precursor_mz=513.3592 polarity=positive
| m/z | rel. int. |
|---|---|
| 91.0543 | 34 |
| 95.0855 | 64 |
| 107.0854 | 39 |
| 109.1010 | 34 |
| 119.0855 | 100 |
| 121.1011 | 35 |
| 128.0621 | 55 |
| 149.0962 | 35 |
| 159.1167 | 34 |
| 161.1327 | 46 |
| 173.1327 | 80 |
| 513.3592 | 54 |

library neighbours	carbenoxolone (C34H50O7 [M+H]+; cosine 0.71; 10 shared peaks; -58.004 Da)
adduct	[M+H]+
candidate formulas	C27H51F3O3S (+1.6 ppm), C29H52O5S (-3.2 ppm), C32H48O5 (+3.4 ppm), C19H49N10O2PS (+4.1 ppm), C28H50FN2O3P (-4.7 ppm); 45 CHNOPSFCl formulas within 5 ppm
formula	C32H48O5
fragments	173.1327 C13H17+; 161.1327 C12H17+; 149.0962 C10H13O+; 128.0621 C10H8+; 121.1011 C9H13+; 119.0855 C9H11+; 107.0854 C8H11+; 95.0855 C7H11+
class	Prenol lipids / Triterpenoids
groups	carboxylic acid; ester; ketone
smiles	CC(=O)OC1CCC2(C)C(CCC3(C)C2C(=O)C=C2C4C(C)C(C)CCC4(C)CCC23C)C1(C)C(=O)O
name	AKBA
main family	Burseraceae
instrument	Orbitrap ID-X, MSn scans merged into one pseudo-MS2
collision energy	stepped or merged NCE 20/40/45/60
